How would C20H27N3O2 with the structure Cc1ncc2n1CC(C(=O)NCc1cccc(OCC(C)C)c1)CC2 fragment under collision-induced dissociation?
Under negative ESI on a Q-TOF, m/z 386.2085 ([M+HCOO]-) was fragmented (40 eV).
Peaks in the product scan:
340.2039 100
284.1377 3
283.1379 2
149.0718 12
135.0924 50
121.0763 4
107.0616 18
94.0540 5
